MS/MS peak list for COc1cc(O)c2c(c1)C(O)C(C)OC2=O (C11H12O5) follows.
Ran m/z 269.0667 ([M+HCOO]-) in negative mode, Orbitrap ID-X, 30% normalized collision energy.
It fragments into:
223.0608 21 <C11H11O5-> | 179.0346 29 <C9H7O4-> | 44.9978 100 <CHO2->
